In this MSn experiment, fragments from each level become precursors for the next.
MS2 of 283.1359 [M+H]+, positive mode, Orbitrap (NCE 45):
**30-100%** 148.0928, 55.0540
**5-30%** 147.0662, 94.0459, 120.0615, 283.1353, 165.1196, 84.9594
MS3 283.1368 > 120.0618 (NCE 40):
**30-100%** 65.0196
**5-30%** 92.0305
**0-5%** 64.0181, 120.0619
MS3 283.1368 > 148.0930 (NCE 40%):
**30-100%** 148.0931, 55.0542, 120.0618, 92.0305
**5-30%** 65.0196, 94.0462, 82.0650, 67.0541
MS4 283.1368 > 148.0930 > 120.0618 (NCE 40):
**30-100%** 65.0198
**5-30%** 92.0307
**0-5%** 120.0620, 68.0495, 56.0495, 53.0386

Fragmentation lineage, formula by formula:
C13H17F2N4O+ -(C8H9N3O)-> C5H8F2N+
C13H17F2N4O+ -(C6H5N3O)-> C7H12F2N+ -(C2H4)-> C5H8F2N+
Q: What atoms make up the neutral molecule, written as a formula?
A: C13H16F2N4O
Q: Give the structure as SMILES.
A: N#Cc1ccc(C(=O)NC2CCN(CC(F)F)CC2)[nH]1
